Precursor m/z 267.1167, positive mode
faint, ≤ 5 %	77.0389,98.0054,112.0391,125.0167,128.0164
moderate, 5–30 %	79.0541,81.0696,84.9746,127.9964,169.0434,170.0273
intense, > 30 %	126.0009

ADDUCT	[M+H]+
CANDIDATE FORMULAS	C13H18N2O2S (+2.0 ppm), C11H20FO4P (+4.1 ppm), C10H17ClF2N4 (-5.9 ppm), C15H16F2O2 (-9.1 ppm); 20 CHNOPSFCl formulas within 10 ppm
FORMULA	C13H18N2O2S
FRAGMENTS	169.0434 C7H9N2OS+, 126.0009 C5H4NOS+, 81.0696 C6H9+
GROUPS	amide; morpholine
SMILES	O1CCN(C(=O)c2csnc2C)C2(CCCC2)C1
INSTRUMENT	Bruker timsTOF Pro 2
COLLISION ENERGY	40 eV
CCS	157.7
